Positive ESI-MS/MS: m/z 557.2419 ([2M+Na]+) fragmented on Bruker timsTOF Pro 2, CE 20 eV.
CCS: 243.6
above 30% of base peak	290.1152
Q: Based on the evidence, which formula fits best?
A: C17H17NO2
Q: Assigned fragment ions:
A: 290.1152 C17H17NNaO2+
Q: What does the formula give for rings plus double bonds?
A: 10
